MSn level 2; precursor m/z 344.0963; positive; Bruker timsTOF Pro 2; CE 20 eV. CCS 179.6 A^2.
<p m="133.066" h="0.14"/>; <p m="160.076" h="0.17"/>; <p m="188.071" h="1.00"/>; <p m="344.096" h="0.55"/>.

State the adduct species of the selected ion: [M+H]+. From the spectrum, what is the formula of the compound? C18H17NO4S. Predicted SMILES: COc1ccc(-c2nc(CS(=O)(=O)c3ccc(C)cc3)co2)cc1.
